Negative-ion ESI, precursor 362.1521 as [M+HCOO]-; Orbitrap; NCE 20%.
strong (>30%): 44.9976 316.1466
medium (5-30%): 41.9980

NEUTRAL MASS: 317.1540
CANDIDATE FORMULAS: C17H20FN3O2 (-0.2 ppm), C9H22ClF2N7O (-1.1 ppm), C9H24FN5O4S (+1.9 ppm), C14H21F2N3O3 (-3.8 ppm), C10H17F2N9O (+4.7 ppm); 15 CHNOPSFCl formulas within 5 ppm
FORMULA: C17H20FN3O2
NAME: 2-(4-fluorophenyl)-N-[1-(3-methyl-1,2,4-oxadiazol-5-yl)cyclohexyl]acetamide
SMILES: Cc1noc(C2(NC(=O)Cc3ccc(F)cc3)CCCCC2)n1
